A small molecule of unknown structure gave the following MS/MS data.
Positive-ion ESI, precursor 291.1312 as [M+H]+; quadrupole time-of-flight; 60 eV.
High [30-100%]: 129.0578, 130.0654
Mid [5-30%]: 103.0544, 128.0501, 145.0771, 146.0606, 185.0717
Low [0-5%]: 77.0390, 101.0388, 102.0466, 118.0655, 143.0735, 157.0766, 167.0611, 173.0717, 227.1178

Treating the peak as [M+H]+ leaves a neutral of 291.1312 - 1.0073 = 290.1239 Da.
Mass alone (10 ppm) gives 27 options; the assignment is C16H16F2N2O, error +2.9 ppm, RDBE 9.
Fragments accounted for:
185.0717 C11H9N2O+, loss of C5H8F2
173.0717 C10H9N2O+, loss of C6H8F2
130.0654 C9H8N+, loss of C7H9F2NO
129.0578 C9H7N+, loss of C7H10F2NO
128.0501 C6H7FNO+, loss of C10H10FN
77.0390 C6H5+, loss of C10H12F2N2O; phenyl
These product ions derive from O=C(NCCC1CC(F)(F)C1)c1ccnc2ccccc12, molecular formula C16H16F2N2O.
